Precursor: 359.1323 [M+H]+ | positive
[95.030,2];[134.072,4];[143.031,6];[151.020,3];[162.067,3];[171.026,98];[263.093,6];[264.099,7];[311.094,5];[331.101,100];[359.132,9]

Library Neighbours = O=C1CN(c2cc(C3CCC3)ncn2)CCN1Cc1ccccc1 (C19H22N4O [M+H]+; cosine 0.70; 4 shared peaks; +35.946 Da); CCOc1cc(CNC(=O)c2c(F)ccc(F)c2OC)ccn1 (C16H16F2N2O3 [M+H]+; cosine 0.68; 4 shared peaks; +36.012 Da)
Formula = C18H16F2N4O2
Rdbe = 12
Smiles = O=C(Nc1ccc2nnc(C3CCC3)n2c1)c1cccc(OC(F)F)c1
Instrument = Bruker timsTOF Pro 2
Collision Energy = 40 eV
Ccs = 189.0
